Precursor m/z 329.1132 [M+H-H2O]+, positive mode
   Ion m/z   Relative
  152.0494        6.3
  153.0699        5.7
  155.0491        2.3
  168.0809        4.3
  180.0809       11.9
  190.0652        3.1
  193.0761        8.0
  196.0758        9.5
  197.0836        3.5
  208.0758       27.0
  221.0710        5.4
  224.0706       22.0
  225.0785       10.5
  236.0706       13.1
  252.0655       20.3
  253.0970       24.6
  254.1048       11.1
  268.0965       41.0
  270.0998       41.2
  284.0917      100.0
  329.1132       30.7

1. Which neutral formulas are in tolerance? C17H18N2O6 (0.0 ppm), C10H18N8O4S (-2.0 ppm), C12H21F3N2O4S (-2.7 ppm), C18H14N6O2 (-3.9 ppm), C11H19F4N4O2P (-4.9 ppm); 44 CHNOPSFCl formulas within 5 ppm
2. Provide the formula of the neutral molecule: C17H18N2O6
3. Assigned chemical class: Hydropyridines
4. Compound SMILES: COC(=O)C1=C(C)NC(C)=C(C(=O)OC)C1c1ccccc1[N+](=O)[O-]
5. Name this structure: nifedipine
6. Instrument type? Orbitrap ID-X
7. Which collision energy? NCE 20/30/60 merged
